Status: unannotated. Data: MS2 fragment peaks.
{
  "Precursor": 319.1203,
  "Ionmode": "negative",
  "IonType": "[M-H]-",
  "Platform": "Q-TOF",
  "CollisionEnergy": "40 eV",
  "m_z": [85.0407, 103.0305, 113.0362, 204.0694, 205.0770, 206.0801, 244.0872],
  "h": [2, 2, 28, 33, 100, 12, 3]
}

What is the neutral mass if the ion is [M-H]-? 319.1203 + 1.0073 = 320.1276 Da.
Formula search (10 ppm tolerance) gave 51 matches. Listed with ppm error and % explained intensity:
C18H16N4O2 +0.8 ppm, 100%
C10H17F5N4O2 +1.3 ppm, 99%
C10H20N6O4S +2.8 ppm, 100%
C11H13FN10O +5.6 ppm, 100%
Fragment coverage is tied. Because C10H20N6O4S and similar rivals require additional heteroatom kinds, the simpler C18H16N4O2 is chosen (+0.8 ppm; RDBE 13).
Fragment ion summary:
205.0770 C14H9N2-, loss of C4H6N2O2
204.0694 C14H8N2-, loss of C4H7N2O2
113.0362 C4H5N2O2-, loss of C14H10N2
Cleavage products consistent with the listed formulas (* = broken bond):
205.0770 *c1cc(-c2cccnc2)nc2ccccc12
204.0694 *c1cc(-c2cccnc2)nc2ccccc12
113.0362 *C(=O)NCC(=O)NC
Taken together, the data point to N-methyl-2-{[2-(pyridin-3-yl)quinolin-4-yl]formamido}acetamide (C18H16N4O2; CNC(=O)CNC(=O)c1cc(-c2cccnc2)nc2ccccc12).
